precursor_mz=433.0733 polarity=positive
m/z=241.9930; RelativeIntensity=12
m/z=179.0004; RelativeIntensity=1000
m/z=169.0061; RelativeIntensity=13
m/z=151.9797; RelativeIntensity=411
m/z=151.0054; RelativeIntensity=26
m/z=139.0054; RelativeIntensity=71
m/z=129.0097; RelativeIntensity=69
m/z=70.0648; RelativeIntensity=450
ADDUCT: [M+H]+
NEUTRAL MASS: 432.0659
FORMULA: C19H17ClN4O4S
FRAGMENTS: 179.0004 C8H4ClN2O+; 151.9797 C6H2NO2S+; 70.0648 C4H8N+
GROUPS: ester; methoxy; urea; benzene ring; pyrrolidine; thiophene; aryl chloride
NAME: METHYL 3-({2-[3-(3-CHLOROPHENYL)-1,2,4-OXADIAZOL-5-YL]PYRROLIDINE-1-CARBONYL}AMINO)THIOPHENE-2-CARBOXYLATE
SMILES: COC(=O)c1sccc1NC(=O)N1CCCC1c1nc(-c2cccc(Cl)c2)no1
INSTRUMENT: Orbitrap ID-X
COLLISION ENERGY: NCE 60
